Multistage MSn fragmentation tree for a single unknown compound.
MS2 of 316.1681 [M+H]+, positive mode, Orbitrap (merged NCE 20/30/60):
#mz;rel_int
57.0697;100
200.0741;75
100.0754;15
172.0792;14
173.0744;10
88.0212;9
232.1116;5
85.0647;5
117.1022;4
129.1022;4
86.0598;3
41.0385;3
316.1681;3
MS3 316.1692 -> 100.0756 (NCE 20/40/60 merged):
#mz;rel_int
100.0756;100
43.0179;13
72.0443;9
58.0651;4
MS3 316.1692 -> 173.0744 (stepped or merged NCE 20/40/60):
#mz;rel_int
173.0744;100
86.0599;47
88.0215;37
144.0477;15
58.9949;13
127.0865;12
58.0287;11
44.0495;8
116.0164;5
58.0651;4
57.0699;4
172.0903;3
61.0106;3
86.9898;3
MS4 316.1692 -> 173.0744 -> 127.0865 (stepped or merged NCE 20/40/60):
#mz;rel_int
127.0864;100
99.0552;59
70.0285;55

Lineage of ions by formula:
C14H26N3O3S+ -(C9H16N2O2S)-> C5H10NO+
C14H26N3O3S+ -(C7H13NO2)-> C7H13N2OS+ -(CH2S)-> C6H11N2O+
FORMULA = C14H25N3O3S
SMILES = CC(=O)NCCCNC(=O)C1CSCN1C(=O)C(C)(C)C
